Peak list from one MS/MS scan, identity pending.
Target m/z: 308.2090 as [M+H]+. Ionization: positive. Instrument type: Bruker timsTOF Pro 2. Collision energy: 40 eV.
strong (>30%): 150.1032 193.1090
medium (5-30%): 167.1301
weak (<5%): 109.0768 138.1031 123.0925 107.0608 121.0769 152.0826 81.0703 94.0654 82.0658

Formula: C15H25N5O2. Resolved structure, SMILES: Cc1cc(CNC(=O)NCCC2(O)CCC2)nc(N(C)C)n1.
